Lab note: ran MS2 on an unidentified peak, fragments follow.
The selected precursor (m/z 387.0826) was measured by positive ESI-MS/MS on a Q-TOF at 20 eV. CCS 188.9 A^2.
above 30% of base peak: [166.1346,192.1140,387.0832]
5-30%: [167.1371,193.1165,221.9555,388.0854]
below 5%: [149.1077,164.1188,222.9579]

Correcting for [M+H]+, the parent compound comes out at 387.0826 - 1.0073 = 386.0753 Da.
Elemental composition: C18H19BrN4O, +2.8 ppm, RDBE 11.
Sub-formulas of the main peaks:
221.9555 C9H5BrNO+, loss of C9H15N3
192.1140 C10H14N3O+, loss of C8H6BrN
166.1346 C9H16N3+, loss of C9H4BrNO
149.1077 C9H13N2+, loss of C9H7BrN2O
Substructure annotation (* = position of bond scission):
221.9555 *C(=O)c1cc2ccc(Br)cc2[nH]1
192.1140 *C(=O)N1CCC(c2cc(C)n[nH]2)CC1
166.1346 *N1CCC(c2cc(C)n[nH]2)CC1
149.1077 *CCC(CC*)c1cc(C)n[nH]1
Everything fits c12ccc(Br)cc1[nH]c(C(=O)N1CCC(c3cc(C)n[nH]3)CC1)c2, a C18H19BrN4O molecule.
